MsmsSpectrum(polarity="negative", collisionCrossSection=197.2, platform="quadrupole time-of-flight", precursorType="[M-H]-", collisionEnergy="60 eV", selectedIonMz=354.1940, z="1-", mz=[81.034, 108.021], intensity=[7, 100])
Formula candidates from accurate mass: C16H34FNO2S2 (-0.6 ppm), C19H25N5O2 (+1.3 ppm), C14H26ClN9 (+3.7 ppm), C18H29NO6 (+5.0 ppm), C14H23F2N9 (-8.9 ppm); 33 CHNOPSFCl formulas within 10 ppm. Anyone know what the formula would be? C19H25N5O2. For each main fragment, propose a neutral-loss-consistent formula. 108.021 C4H2N3O-; 81.034 C5H5O-. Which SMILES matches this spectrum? C1C(=O)N(C(CC)CC)CC1C(=O)Nc1cnn(Cc2ccccn2)c1. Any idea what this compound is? 5-oxo-1-(pentan-3-yl)-N-{1-[(pyridin-2-yl)methyl]-1H-pyrazol-4-yl}pyrrolidine-3-carboxamide.
